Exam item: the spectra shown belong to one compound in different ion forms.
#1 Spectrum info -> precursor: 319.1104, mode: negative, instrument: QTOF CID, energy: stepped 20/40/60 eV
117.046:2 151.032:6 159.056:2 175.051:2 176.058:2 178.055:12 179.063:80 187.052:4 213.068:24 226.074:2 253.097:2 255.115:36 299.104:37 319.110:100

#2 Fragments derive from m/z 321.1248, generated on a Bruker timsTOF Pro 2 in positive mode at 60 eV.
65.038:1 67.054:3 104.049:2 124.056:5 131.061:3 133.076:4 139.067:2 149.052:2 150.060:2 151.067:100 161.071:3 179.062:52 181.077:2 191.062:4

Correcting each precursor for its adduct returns 320.1177 from 319.1104 as [M-H]-; 320.1175 from 321.1248 as [M+H]+.
- What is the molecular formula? C16H17FN2O4
- What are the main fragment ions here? from the [M+H]+ precursor, 191.062 C10H8FN2O+, 179.062 C9H8FN2O+, 151.067 C8H8FN2+, 133.076 C8H9N2+, 124.056 C7H7FN+
- Predicted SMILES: O=C1CCc2cc(NC(=O)C3CCC(C(=O)O)C3)c(F)cc2N1
